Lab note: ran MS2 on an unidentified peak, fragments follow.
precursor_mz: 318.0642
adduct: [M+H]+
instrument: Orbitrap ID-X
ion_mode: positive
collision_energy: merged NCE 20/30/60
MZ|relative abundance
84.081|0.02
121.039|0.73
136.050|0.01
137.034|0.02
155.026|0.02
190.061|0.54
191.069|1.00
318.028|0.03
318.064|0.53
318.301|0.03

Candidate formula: C15H12ClN3O3. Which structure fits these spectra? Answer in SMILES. CC(Oc1cccc(Cl)c1)c1nc(-c2ccc(=O)[nH]c2)no1.
